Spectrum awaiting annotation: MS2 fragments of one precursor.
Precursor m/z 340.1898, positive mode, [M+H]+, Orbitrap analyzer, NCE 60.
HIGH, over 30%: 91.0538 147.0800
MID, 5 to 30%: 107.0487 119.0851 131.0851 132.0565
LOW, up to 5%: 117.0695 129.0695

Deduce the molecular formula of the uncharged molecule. C21H25NO3. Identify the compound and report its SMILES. CC(O)(CCc1ccccc1)C(=O)NC1CCCOc2ccccc21.
